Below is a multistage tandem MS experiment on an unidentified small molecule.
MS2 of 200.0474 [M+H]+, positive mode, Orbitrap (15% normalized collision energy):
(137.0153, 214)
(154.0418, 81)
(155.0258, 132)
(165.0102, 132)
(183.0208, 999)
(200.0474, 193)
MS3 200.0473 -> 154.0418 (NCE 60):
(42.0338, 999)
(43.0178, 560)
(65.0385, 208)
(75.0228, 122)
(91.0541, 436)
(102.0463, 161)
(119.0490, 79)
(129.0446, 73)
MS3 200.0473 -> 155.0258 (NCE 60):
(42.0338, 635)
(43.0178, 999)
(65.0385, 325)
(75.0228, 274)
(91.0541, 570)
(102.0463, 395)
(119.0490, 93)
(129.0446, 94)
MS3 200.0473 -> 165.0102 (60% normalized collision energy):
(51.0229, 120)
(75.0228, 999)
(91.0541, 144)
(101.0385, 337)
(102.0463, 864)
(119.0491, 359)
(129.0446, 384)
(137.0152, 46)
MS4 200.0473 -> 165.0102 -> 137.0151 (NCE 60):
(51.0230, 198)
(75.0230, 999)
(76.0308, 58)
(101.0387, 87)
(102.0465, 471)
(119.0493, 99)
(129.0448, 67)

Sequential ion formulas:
C9H11ClNO2+ -(CH2O2)-> C8H9ClN+
C9H11ClNO2+ -(CH3NO)-> C8H8ClO+
C9H11ClNO2+ -(H5NO)-> C9H6ClO+ -(CO)-> C8H6Cl+
Formula	C9H10ClNO2
Class	Carboxylic acids and derivatives
Smiles	CC(N)(C(=O)O)c1ccccc1Cl
